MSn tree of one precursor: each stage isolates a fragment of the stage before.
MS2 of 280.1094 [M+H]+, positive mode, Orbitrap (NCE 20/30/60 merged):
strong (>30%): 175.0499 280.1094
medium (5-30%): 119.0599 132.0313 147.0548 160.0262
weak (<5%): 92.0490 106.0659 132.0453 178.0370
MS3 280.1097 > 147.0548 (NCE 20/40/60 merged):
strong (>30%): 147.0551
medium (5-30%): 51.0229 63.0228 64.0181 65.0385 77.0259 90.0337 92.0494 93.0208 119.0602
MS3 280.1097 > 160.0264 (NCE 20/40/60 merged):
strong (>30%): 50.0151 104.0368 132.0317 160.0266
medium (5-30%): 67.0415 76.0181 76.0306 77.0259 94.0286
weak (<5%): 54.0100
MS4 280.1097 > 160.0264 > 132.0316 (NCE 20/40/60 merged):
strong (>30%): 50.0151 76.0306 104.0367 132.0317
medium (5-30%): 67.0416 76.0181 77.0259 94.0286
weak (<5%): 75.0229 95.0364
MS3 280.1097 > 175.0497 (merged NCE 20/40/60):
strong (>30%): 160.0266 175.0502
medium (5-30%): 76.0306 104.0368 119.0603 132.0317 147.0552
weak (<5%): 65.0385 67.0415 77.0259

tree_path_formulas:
C13H15FN3O3+ -(C5H8FNO2)-> C8H7N2O+
C13H15FN3O3+ -(C5H11FNO)-> C8H4N2O2+ -(CO)-> C7H4N2O+
C13H15FN3O3+ -(C4H8FNO)-> C9H7N2O2+
1. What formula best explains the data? C13H14FN3O3
2. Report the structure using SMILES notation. COc1cccc2c(C(=O)N3CC(F)(CO)C3)cnn12
3. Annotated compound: (3-fluoro-1-{7-methoxypyrazolo[1,5-a]pyridine-3-carbonyl}azetidin-3-yl)methanol
